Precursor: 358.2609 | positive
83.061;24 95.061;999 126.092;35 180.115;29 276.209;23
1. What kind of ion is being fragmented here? [M+H]+
2. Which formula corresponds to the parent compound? C20H31N5O
3. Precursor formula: C20H32N5O+
4. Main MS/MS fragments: 95.061 C5H7N2+
5. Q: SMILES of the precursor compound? Cn1cncc1CN1CCCC(Cc2nc(C3CCCCCC3)no2)C1
6. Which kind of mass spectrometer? Bruker timsTOF Pro 2
7. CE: 40 eV
8. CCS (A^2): 189.6
